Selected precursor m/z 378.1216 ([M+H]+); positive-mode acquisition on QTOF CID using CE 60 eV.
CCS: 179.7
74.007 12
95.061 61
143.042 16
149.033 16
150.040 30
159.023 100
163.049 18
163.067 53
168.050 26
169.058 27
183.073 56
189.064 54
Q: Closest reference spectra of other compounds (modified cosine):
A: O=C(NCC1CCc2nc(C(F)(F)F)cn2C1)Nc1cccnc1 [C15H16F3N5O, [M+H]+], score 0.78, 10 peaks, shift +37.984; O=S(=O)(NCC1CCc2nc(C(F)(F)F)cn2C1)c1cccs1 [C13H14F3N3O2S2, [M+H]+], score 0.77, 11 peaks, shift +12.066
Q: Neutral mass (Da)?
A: 377.1133
Q: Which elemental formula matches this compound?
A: C14H18F3N5O2S
Q: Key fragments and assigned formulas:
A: 189.064 C8H8F3N2+; 183.073 C9H9F2N2+; 163.049 C6H6F3N2+; 149.033 C5H4F3N2+; 95.061 C5H7N2+
Q: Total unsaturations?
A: 7
Q: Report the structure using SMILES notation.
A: O=S(=O)(NCC1CCc2nc(C(F)(F)F)cn2C1)c1cn(C)c(C)n1
